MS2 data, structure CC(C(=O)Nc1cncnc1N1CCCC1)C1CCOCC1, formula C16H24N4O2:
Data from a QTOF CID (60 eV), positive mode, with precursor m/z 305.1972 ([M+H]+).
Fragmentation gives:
83.0497 62 C5H7O+
94.0405 66 C4H4N3+
95.0484 124 C6H7O+
96.0563 238 C4H6N3+
109.0641 432 C7H9O+
111.0672 64
120.0561 56 C6H6N3+
121.0515 250 C5H5N4+
121.0773 54
123.0674 732 C5H7N4+
134.0718 71 C7H8N3+
135.0675 677 C6H7N4+
136.0510 74
137.0823 60 C6H9N4+
149.0460 55 C6H5N4O+
163.0619 238 C7H7N4O+
163.0991 77 C8H11N4+
165.1141 999 C8H13N4+
191.0932 167 C9H11N4O+
219.1248 80 C11H15N4O+
Collision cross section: 177.8
